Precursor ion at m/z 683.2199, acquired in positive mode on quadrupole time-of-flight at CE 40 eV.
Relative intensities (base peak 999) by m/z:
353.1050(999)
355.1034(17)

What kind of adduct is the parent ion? [2M+Na]+. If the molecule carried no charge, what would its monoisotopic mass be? 330.1150. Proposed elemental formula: C16H18N4O2S.
